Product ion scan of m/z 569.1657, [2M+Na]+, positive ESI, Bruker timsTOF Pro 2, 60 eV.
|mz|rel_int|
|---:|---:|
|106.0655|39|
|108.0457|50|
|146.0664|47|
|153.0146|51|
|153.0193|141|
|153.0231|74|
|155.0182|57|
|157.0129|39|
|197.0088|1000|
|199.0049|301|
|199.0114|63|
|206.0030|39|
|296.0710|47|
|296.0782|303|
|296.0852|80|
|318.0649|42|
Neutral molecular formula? C11H16ClN3O3
Exercise: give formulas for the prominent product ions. 199.0114 C8H4N2NaO3+, 153.0193 C5H7ClN2Na+, 108.0457 C6H6NO+
Best-matching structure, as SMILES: Cc1c(Cl)c(C(=O)NC(C(=O)O)C(C)C)nn1C
Any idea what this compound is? (2R)-2-[(4-chloro-1,5-dimethyl-1H-pyrazol-3-yl)formamido]-3-methylbutanoic acid
